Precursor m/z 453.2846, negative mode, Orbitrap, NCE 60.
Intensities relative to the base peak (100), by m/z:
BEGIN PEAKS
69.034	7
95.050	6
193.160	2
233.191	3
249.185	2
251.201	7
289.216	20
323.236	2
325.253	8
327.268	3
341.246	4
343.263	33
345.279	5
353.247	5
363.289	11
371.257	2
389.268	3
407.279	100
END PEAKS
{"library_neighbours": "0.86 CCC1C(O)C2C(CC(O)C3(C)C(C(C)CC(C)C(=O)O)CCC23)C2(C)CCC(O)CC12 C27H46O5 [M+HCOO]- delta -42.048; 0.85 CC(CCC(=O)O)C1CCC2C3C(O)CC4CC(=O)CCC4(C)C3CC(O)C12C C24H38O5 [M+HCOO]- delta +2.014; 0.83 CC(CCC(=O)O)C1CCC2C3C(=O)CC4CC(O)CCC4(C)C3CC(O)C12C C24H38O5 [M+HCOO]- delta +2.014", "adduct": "[M+HCOO]-", "neutral_mass": "408.2876", "formula": "C24H40O5", "precursor_ion": "C25H41O7-", "fragments": "407.279 C24H39O5-, 363.289 C23H39O3-, 343.263 C23H35O2-, 325.253 C23H33O-, 289.216 C19H29O2-", "class": "Bile acids, alcohols and derivatives", "np_class": "Terpenoids > Steroids > Cholane steroids", "groups": "carboxylic acid; alcohol; steroid-type tetracycle", "smiles": "CC(CCC(=O)O)C1CCC2C3C(O)CC4CC(O)CCC4(C)C3CC(O)C12C"}
